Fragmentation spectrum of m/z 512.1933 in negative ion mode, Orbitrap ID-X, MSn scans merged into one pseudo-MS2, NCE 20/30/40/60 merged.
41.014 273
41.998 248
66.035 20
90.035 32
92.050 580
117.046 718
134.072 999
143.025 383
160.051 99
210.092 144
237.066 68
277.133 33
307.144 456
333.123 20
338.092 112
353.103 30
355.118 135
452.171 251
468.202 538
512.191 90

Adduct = [M-H]-
Formula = C28H27N5O5
Class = Anilides
Name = Avoralstat
Smiles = C=Cc1cc(C(=O)Nc2ccc(C(=N)N)cc2)c(-c2ccc(C(=O)NCC3CC3)nc2C(=O)O)cc1OC
